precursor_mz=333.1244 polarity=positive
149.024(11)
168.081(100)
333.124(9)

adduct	[M+H]+
candidate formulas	C9H21FN4O6S (+1.6 ppm), C12H18ClFN6O2 (+2.2 ppm), C20H16N2O3 (+3.1 ppm); 78 CHNOPSFCl formulas within 10 ppm
formula	C20H16N2O3
smiles	O=C(NC(c1ccccc1)c1ccccn1)c1ccc2c(c1)OCO2
instrument	Bruker timsTOF Pro 2
collision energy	20 eV
ccs	181.6
